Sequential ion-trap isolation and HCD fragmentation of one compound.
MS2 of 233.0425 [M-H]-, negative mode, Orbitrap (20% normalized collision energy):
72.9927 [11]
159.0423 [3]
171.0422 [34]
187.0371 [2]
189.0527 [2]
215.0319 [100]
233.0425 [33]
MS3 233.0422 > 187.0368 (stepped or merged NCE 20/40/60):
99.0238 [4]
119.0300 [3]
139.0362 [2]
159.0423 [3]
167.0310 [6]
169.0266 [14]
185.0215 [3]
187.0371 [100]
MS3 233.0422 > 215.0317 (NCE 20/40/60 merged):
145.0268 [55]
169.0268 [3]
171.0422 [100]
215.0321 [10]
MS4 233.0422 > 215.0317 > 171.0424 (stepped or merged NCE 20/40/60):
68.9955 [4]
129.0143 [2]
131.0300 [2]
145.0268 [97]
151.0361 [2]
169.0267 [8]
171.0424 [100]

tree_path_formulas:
C10H8F3O3- -(CH2O2)-> C9H6F3O-
C10H8F3O3- -(H2O)-> C10H6F3O2- -(CO2)-> C9H6F3-
What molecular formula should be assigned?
C10H9F3O3
Q: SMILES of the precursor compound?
O=C(O)C(O)Cc1cccc(C(F)(F)F)c1
